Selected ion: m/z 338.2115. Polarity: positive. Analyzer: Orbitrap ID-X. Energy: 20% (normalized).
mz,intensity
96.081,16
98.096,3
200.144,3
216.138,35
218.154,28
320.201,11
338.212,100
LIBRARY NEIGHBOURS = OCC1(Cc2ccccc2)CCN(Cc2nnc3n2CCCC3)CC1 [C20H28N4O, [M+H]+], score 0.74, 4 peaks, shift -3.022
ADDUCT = [M+H]+
NEUTRAL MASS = 337.2042
CANDIDATE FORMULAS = C22H27NO2 (+0.1 ppm), C15H27N7S (-1.9 ppm), C14H31N3O4S (+2.1 ppm); 12 CHNOPSFCl formulas within 5 ppm
FORMULA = C22H27NO2
PRECURSOR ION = C22H28NO2+
RDBE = 10
SMILES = CN1C(CC(=O)c2ccccc2)CCCC1CC(O)c1ccccc1
NAME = lobeline
MAIN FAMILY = Campanulaceae
